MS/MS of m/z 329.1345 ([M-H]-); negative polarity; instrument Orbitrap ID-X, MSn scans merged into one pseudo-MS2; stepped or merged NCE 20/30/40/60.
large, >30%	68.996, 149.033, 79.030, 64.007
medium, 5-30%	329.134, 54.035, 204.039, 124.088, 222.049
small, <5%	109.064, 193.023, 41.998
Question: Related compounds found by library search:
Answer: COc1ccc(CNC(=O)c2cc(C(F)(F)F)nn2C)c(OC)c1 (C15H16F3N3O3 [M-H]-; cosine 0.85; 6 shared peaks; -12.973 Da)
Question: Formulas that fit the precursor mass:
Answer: C13H17F3N6O (+0.6 ppm), C9H24FN6O2PS (+4.4 ppm), C11H22F3N4O2P (-4.5 ppm), C12H21F3N2O5 (+4.6 ppm); 31 CHNOPSFCl formulas within 5 ppm
Question: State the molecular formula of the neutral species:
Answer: C13H17F3N6O
Question: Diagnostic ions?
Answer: 41.998 = cyanate
Question: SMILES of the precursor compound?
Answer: CCc1nn(C)cc1NC(=O)NCc1cc(C(F)(F)F)nn1C
